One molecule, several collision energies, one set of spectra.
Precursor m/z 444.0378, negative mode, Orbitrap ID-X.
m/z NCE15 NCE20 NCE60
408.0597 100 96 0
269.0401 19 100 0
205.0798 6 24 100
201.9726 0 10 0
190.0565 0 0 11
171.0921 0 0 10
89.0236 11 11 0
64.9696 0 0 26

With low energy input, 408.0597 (C18H19ClN3O2S2-) is the prominent product ion; with high energy input, 205.0798 (C11H13N2S-) is.
{"adduct": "[M+Cl]-", "formula": "C18H20ClN3O2S2", "class": "Halobenzenes", "smiles": "Cc1[nH]nc(-c2c(C)sc(C)c2S(=O)(=O)NCc2ccc(Cl)cc2)c1C", "name": "N-[(4-CHLOROPHENYL)METHYL]-4-(3,4-DIMETHYL-1H-PYRAZOL-5-YL)-2,5-DIMETHYLTHIOPHENE-3-SULFONAMIDE"}
